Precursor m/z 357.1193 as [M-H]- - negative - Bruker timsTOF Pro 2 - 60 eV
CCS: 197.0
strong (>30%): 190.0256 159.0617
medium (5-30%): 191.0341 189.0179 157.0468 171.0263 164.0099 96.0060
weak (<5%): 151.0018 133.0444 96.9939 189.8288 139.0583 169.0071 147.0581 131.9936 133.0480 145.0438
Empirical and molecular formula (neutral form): C18H19FN4OS. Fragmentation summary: 191.0341 C11H8FS-; 190.0256 C11H7FS-; 189.0179 C11H6FS-. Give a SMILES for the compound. CCn1nc(C)c(CNC(=O)c2cc(-c3ccc(F)cc3)c(C)s2)n1. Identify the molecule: N-[(2-ethyl-5-methyl-2H-1,2,3-triazol-4-yl)methyl]-4-(4-fluorophenyl)-5-methylthiophene-2-carboxamide.
